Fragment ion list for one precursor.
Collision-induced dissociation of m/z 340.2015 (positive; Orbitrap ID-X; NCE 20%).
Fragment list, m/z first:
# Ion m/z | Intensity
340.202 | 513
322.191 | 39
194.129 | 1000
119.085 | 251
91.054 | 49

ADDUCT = [M+H]+
FORMULA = C20H25N3O2
SMILES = n1nc(C2CCN(C(=O)C(CC)c3ccccc3)CC2)oc1C1CC1
